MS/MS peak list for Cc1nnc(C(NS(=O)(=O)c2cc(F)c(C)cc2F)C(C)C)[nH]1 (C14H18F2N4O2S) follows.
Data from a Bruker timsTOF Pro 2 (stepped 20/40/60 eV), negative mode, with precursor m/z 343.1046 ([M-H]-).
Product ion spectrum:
- Strong (>30%): 206.009
- Medium (5-30%): 77.966; 142.047; 149.053; 186.003; 323.099
- Weak (<5%): 107.031; 127.037
CCS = 175.3
